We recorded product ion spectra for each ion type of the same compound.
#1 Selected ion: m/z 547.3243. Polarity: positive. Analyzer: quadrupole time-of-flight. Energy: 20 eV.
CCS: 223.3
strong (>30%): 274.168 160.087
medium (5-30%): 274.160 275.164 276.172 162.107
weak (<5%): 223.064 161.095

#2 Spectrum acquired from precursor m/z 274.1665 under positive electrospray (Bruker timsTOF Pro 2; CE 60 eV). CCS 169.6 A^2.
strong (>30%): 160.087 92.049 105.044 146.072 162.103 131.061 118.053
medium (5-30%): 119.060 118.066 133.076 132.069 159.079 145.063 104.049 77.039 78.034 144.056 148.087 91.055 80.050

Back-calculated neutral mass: 273.1585 from 547.3243 as [2M+H]+, 273.1592 from 274.1665 as [M+H]+.
What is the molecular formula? C14H19N5O. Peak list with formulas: from the [2M+H]+ precursor, 274.168 C14H20N5O+, 160.087 C9H10N3+. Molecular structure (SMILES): Cc1nn(C)c2ncc(CN3CC(=O)NC(C)C3)cc12. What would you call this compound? 4-({1,3-dimethyl-1H-pyrazolo[3,4-b]pyridin-5-yl}methyl)-6-methylpiperazin-2-one.
